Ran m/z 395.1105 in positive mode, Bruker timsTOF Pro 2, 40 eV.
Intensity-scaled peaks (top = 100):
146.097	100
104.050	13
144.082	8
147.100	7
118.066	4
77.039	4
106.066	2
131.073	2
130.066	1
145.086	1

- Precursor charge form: [M+H]+
- Monoisotopic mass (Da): 394.1021
- From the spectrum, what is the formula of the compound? C18H22N2O4S2
- Major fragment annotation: 146.097 C10H12N+, 144.082 C10H10N+, 118.066 C8H8N+, 104.050 C7H6N+, 77.039 C6H5+
- Give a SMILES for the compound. CS(=O)(=O)c1ccc(NC2CCN(c3ccccc3)C2)c(S(C)(=O)=O)c1
- What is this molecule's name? N-(2,4-dimethanesulfonylphenyl)-1-phenylpyrrolidin-3-amine
